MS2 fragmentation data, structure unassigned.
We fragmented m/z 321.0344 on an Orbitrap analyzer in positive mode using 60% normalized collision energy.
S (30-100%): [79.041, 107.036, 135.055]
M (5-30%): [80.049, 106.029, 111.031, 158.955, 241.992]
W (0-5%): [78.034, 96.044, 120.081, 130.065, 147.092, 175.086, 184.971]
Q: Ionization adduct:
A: [M+H]+
Q: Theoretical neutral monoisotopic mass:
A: 320.0273
Q: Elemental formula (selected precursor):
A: C13H14BrN4O+
Q: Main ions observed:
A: 241.992 C8H9BrN3O+; 184.971 C6H6BrN2+; 158.955 C4H4BrN2+; 135.055 C7H7N2O+; 107.036 C6H5NO+; 106.029 C6H4NO+; 80.049 C5H6N+; 79.041 C5H5N+
Q: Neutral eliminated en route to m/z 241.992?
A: C5H5N
Q: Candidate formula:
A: C13H13BrN4O
Q: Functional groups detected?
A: amide; pyridine; pyrazole; aryl bromide
Q: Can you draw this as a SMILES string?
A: O=C(c1ccncc1)N1CC(Cn2cc(Br)cn2)C1
